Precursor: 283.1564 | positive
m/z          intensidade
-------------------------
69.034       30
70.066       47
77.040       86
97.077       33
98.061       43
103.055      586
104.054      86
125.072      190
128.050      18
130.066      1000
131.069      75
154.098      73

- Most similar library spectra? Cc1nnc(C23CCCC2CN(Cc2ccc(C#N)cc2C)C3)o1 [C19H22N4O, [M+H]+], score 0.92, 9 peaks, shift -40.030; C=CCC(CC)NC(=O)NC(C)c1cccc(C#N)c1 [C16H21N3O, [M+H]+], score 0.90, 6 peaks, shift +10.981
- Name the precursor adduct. [M+H]+
- Based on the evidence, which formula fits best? C16H18N4O
- Fragment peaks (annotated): 154.098 C7H12N3O+, 130.066 C9H8N+, 125.072 C6H9N2O+, 103.055 C8H7+, 77.040 C6H5+
- Translate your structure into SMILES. c1c(C#N)cccc1C(C)N1CCC(c2nc(C)no2)C1
- MS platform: Bruker timsTOF Pro 2
- Energy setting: 40 eV
- CCS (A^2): 171.7
